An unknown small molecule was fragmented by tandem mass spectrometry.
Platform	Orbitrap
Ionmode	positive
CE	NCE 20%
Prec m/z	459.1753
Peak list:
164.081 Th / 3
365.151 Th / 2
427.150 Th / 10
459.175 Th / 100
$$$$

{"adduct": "[M+H]+", "formula": "C22H21F3N6O2", "smiles": "C(=C)C(=O)Nc1cc(C)ccc1Nc1nc(Nc2cc(OC)ncc2C)ncc1C(F)(F)F"}
